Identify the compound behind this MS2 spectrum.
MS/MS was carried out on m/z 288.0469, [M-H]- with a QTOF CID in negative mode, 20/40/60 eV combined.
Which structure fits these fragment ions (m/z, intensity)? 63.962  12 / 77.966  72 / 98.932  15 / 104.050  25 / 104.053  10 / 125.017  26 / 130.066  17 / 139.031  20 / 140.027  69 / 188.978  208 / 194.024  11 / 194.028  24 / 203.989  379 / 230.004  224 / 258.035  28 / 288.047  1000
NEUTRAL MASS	289.0539
FRAGMENTS	230.004 C9H9ClNO2S-; 203.989 C7H7ClNO2S-; 188.978 C7H6ClO2S-
FORMULA	C12H16ClNO3S
SMILES	O=S(=O)(NC1CC(CO)C1)c1cc(C)ccc1Cl
NAME	2-chloro-N-[3-(hydroxymethyl)cyclobutyl]-5-methylbenzene-1-sulfonamide
